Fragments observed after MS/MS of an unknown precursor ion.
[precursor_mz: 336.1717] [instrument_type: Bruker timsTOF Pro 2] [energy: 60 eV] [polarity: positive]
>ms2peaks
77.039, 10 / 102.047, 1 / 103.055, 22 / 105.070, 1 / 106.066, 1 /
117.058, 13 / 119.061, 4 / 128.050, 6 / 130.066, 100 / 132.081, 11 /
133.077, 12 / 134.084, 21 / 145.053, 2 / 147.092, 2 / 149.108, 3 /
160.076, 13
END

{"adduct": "[M+H]+", "neutral_mass": "335.1634", "precursor_ion": "C20H22N3O2+", "fragments": "134.084 C8H10N2+; 130.066 C9H8N+; 103.055 C8H7+", "diagnostic_ions": "130.066 = indolylmethyl (quinolinium), 77.039 = phenyl", "formula": "C20H21N3O2", "rdbe": "12", "groups": "amide; methoxy; aniline nitrogen; benzene ring; indole", "smiles": "O=C(Cc1c[nH]c2cccc(OC)c12)N1CCN(C)c2ccccc21", "name": "2-(4-methoxy-1H-indol-3-yl)-1-(4-methyl-1,2,3,4-tetrahydroquinoxalin-1-yl)ethan-1-one"}
